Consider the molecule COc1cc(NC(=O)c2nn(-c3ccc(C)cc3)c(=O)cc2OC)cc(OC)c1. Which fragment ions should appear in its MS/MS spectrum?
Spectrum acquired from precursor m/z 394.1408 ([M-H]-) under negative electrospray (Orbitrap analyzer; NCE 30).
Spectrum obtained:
215.0827:100[C12H11N2O2-] 188.0716:5 82.0294:28 52.0188:4 50.0031:48 40.0188:11
